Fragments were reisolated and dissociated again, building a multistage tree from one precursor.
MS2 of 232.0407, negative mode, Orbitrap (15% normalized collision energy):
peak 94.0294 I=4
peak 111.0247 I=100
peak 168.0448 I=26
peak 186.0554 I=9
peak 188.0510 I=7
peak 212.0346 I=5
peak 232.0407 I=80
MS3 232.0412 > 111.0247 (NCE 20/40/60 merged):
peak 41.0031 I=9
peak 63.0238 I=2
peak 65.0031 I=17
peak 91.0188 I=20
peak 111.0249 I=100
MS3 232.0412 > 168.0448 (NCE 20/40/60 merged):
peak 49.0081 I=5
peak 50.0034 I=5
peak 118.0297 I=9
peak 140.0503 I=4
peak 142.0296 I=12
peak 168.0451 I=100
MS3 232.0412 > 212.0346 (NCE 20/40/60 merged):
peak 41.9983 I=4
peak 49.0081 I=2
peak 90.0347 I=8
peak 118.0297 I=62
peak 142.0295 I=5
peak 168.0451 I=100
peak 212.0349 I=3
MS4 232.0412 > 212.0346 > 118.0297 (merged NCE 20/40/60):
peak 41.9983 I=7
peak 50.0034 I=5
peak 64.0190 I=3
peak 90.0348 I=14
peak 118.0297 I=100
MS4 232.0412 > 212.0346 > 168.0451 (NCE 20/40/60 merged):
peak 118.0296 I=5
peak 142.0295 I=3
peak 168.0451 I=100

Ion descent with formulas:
C12H7FNO3- -(C6H3NO2)-> C6H4FO-
C12H7FNO3- -(CHFO2)-> C11H6NO-
C12H7FNO3- -(FH)-> C12H6NO3- -(CO2)-> C11H6NO-
1. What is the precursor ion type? [M-H]-
2. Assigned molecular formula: C12H8FNO3
3. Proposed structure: c1cccc(Oc2cc(C(=O)O)ccn2)c1F
4. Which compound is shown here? 4-pyridinecarboxylic acid,2-(2-fluorophenoxy)-
